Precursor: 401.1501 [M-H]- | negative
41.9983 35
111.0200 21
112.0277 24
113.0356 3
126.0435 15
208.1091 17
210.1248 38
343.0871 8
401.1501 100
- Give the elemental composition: C19H23ClN6O2
- Major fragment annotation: 210.1248 C10H16N3O2-, 111.0200 C4H3N2O2-, 41.9983 CNO-
- Diagnostic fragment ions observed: 41.9983 = cyanate
- Canonical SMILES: Cn1c(CN2CCC(C3(C)NC(=O)NC3=O)CC2)nnc1-c1ccc(Cl)cc1
- Which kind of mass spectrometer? Orbitrap ID-X, MSn scans merged into one pseudo-MS2
- CE: merged NCE 20/40/45/60
